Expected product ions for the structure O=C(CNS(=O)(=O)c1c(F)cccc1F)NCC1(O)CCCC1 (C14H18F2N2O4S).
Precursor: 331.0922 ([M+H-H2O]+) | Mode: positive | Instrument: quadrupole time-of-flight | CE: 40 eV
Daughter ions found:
176.9823 100 C6H3F2O2S+
81.0701 54 C6H9+
206.0084 24 C7H6F2NO2S+
98.0966 21 C6H12N+
79.0544 17 C6H7+
129.0150 11
113.0198 6 C6H3F2+
178.9774 5
77.0388 3 C6H5+
141.0264 3
Collision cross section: 172.6
